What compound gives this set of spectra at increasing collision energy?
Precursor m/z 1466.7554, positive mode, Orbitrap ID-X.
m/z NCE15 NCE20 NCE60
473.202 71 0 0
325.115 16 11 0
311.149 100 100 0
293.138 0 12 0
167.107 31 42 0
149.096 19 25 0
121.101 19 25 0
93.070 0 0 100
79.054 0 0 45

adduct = [M+NH4]+
fragments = 325.115 C12H21O10+; 167.107 C10H15O2+; 149.096 C10H13O+; 121.101 C9H13+; 79.054 C6H7+
formula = C70H112O31
class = Lipids and lipid-like molecules > Prenol lipids > Terpene glycosides
smiles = C=CC(C)(O)CCC=C(C)C(=O)OCC1OC(OC2CCC3(C)C(CCC4(C)C3CC=C3C5CC(C)(C)C(O)CC5(C(=O)O)CCC34C)C2(C)C)C(O)C(OC2OC(CO)C(O)C(OC3OC(CO)C(O)C(OC4OC(COC5OC(CO)C(O)C(O)C5O)C(O)C(O)C4O)C3O)C2O)C1O
